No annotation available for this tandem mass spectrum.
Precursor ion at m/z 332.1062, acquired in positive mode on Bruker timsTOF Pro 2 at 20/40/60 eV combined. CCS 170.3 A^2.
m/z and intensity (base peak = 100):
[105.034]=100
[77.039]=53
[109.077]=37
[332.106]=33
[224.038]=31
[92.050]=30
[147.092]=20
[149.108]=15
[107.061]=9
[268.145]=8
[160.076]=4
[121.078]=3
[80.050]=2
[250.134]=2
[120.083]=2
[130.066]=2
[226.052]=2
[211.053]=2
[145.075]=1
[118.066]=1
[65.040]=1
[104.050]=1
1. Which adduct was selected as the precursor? [M+H]+
2. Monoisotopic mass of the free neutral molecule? 331.0991
3. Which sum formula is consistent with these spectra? C16H17N3O3S
4. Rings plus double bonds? 10
5. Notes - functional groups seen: amide; sulfonamide; benzene ring; pyridine
6. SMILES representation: O=C(c1ccccc1)N1CC(S(=O)(=O)NCc2ccccn2)C1
7. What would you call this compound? 1-benzoyl-N-[(pyridin-2-yl)methyl]azetidine-3-sulfonamide
